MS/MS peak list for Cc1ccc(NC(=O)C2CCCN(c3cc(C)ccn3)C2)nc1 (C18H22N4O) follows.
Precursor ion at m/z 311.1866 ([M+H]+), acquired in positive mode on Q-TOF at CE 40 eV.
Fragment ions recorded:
mz_values = np.array([175.124,203.119,147.092,185.108,121.077,110.061,135.092,109.077])
intensity_values = np.array([100,69,28,24,23,22,14,13])
ion = ["C11H15N2+","C12H15N2O+","C9H11N2+","C12H13N2+","C7H9N2+","C6H8NO+","C8H11N2+","C6H9N2+"]
